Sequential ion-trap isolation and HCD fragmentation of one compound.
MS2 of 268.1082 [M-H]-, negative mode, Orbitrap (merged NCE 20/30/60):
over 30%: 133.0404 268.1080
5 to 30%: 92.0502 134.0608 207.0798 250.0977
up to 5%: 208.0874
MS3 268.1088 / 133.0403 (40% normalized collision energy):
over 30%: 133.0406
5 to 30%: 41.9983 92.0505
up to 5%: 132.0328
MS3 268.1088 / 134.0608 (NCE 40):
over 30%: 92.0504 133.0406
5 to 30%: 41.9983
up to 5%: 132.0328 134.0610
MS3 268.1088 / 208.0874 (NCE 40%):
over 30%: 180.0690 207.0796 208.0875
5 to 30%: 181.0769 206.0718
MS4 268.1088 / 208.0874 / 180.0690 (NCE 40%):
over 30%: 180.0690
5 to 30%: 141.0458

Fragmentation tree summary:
C15H14N3O2-, minus C8H9NO gives C7H5N2O-
C15H14N3O2-, minus C7H6N2O gives C8H8NO-
C15H14N3O2-, minus C2H4O2 gives C13H10N3-, minus CH2N gives C12H8N2-
Formula	C15H15N3O2
Smiles	CC(=O)Nc1ccc(C(=O)Nc2ccccc2N)cc1
Name	Tacedinaline
